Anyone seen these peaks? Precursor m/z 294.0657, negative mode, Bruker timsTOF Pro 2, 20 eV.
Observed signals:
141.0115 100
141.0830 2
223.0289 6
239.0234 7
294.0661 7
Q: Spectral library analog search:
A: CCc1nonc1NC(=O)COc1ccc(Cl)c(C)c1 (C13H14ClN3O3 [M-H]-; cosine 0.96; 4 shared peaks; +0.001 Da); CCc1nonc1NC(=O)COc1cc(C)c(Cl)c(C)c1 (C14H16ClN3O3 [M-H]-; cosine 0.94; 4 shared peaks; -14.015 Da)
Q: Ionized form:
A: [M-H]-
Q: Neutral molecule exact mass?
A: 295.0724
Q: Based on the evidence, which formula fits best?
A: C13H14ClN3O3
Q: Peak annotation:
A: 141.0115 C7H6ClO-
Q: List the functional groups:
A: amide; benzene ring; aryl chloride
Q: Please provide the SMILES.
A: CCc1nonc1NC(=O)COc1ccc(Cl)cc1C
